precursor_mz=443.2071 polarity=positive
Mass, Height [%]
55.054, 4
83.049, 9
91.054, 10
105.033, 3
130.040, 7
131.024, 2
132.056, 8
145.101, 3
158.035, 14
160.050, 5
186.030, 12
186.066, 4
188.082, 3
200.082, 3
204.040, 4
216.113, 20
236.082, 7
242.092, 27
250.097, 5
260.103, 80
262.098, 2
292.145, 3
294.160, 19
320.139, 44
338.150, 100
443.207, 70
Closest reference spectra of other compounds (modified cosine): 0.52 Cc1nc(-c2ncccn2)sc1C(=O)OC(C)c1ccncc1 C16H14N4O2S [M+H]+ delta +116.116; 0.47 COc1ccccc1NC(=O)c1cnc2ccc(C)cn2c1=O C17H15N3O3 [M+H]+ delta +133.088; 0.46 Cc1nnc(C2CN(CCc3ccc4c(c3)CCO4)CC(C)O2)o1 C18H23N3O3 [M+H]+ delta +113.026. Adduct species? [M+H]+. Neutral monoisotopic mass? 442.2005. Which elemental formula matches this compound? C26H26N4O3. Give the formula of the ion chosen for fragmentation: C26H27N4O3+. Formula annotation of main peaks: 338.150 C19H20N3O3+, 320.139 C19H18N3O2+, 242.092 C13H12N3O2+. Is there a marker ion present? 91.054 = benzyl/tropylium. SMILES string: c1(OC)cccc(NC(=O)c2cnn3c2NC2=C(C(=O)CC(C)(C)C2)C3c2ccccc2)c1. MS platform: Orbitrap ID-X, MSn scans merged into one pseudo-MS2. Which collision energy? stepped or merged NCE 20/30/40/60.
